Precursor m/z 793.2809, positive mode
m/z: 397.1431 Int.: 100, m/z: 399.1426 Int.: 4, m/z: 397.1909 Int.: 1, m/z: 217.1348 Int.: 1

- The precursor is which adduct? [2M+H]+
- Which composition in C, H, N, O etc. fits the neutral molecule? C21H21ClN4O2
- Which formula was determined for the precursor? C42H43Cl2N8O4+
- Which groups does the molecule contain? amide, tertiary amine, benzene ring, piperazine, aryl chloride
- Structure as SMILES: Cc1ccc(C(=O)N2CCN(Cc3nnc(-c4ccccc4Cl)o3)CC2)cc1
- Instrument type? Bruker timsTOF Pro 2
- Collision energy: 20 eV
- Collision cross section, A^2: 269.0
